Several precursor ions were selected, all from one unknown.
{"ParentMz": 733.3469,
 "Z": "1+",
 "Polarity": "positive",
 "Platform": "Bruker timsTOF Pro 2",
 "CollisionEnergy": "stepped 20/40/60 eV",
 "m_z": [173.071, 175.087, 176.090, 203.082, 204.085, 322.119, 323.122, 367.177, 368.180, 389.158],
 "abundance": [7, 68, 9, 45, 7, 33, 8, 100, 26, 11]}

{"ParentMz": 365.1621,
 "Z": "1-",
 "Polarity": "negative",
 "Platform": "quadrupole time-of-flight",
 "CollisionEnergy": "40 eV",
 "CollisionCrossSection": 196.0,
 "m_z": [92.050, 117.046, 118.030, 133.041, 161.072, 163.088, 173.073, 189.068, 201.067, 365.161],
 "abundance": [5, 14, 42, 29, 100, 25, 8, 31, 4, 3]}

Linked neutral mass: 366.1698 from 733.3469 as [2M+H]+, 366.1694 from 365.1621 as [M-H]-
1. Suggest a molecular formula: C20H22N4O3
2. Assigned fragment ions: from the [2M+H]+ precursor, 367.177 C20H23N4O3+, 322.119 C18H16N3O3+, 203.082 C11H11N2O2+, 175.087 C10H11N2O+, 173.071 C10H9N2O+
3. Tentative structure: c1c(NC(=O)Cn2c(=O)n(CC)c3ccccc32)cccc1C(=O)NCC
4. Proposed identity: N-ethyl-3-[2-(3-ethyl-2-oxo-2,3-dihydro-1H-1,3-benzodiazol-1-yl)acetamido]benzamide
